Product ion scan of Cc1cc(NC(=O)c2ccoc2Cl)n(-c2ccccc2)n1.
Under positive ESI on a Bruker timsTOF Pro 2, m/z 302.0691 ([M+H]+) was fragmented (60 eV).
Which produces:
Large, 30-100%: m/z 128.9743 [C5H2ClO2+]	86.9639	72.9847 [C3H2Cl+]
Medium, 5-30%: m/z 100.9796 [C4H2ClO+]
Small, 0-5%: m/z 106.0654	77.0394 [C6H5+]	92.9978 [C5HO2+]	92.0502
CCS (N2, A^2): 164.6
